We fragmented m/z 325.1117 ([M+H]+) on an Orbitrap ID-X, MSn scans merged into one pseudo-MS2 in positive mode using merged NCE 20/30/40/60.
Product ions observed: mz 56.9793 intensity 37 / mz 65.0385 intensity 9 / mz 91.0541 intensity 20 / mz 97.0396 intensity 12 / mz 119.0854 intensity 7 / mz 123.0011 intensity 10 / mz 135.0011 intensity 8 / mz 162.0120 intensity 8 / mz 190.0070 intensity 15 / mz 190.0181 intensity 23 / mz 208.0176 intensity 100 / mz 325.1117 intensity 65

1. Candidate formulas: C17H16N4OS (-0.2 ppm), C13H21FO6S (+0.4 ppm), C18H22Cl2O (-1.1 ppm); 30 CHNOPSFCl formulas within 5 ppm
2. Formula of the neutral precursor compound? C17H16N4OS
3. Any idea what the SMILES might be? O=C(NCCCc1ccccc1)c1csc(-c2cnccn2)n1
